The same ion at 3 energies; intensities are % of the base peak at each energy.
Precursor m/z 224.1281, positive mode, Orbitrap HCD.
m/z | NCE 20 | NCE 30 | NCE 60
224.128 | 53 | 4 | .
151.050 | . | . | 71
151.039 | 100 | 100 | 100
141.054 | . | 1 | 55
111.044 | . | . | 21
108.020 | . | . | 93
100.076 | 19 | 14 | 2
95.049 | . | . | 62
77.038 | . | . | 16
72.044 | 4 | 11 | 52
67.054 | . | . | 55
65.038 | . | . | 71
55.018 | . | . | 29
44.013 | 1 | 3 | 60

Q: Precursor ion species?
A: [M+H]+
Q: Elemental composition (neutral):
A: C12H17NO3
Q: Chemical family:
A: Methoxyphenols
Q: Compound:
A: Ethamivan
Q: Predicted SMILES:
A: CCN(CC)C(=O)c1ccc(O)c(OC)c1
